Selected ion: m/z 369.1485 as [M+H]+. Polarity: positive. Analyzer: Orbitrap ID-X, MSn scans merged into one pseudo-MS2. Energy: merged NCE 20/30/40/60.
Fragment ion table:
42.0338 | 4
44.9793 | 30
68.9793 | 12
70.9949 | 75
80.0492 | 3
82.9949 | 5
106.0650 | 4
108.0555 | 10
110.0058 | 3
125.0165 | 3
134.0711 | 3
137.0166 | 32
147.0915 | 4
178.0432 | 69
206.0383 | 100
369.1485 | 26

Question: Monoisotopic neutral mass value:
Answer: 368.1419
Question: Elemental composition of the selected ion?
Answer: C18H21N6OS+
Question: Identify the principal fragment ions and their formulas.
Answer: 206.0383 C9H8N3OS+; 178.0432 C8H8N3S+; 147.0915 C9H11N2+; 137.0166 C6H5N2S+; 106.0650 C7H8N+; 82.9949 C4H3S+; 42.0338 C2H4N+
Question: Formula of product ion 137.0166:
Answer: C6H5N2S+
Question: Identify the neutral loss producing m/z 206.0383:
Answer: C9H13N3
Question: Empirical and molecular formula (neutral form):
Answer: C18H20N6OS
Question: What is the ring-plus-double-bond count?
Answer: 12
Question: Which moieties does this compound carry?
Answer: amide; secondary amine; pyridine; piperazine; pyrazole; thiazole
Question: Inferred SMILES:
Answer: c1ccncc1C1CNCCN1C(=O)c1sc(-c2cnn(C)c2)nc1C
